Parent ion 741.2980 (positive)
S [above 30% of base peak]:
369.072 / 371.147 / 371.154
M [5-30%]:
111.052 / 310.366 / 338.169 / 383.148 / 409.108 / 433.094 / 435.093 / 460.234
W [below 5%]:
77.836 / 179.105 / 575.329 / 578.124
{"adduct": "[2M+H]+", "formula": "C19H19FN4O3", "smiles": "Cc1ccc(-c2noc(C(C)Nc3cccc(OCC(N)=O)c3)n2)cc1F", "name": "2-[3-({1-[3-(3-fluoro-4-methylphenyl)-1,2,4-oxadiazol-5-yl]ethyl}amino)phenoxy]acetamide", "instrument": "Bruker timsTOF Pro 2", "collision_energy": "20 eV", "ccs": "245.9"}
